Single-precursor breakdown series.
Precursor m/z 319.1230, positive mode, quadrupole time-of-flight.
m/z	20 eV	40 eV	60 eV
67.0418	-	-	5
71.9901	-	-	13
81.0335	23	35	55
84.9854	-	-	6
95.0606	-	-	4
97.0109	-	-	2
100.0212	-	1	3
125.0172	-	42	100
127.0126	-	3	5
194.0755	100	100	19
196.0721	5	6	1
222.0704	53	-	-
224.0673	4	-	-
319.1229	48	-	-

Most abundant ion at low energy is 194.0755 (C9H12N3S+); at high energy it is 125.0172 (C5H5N2S+).
ADDUCT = [M+H]+
FRAGMENTS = 222.0704 C10H12N3OS+, 194.0755 C9H12N3S+, 125.0172 C5H5N2S+, 81.0335 C5H5O+
FORMULA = C15H18N4O2S
SMILES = O=C(NCc1ccco1)C1CCCN1c1nnc(C2CC2)s1
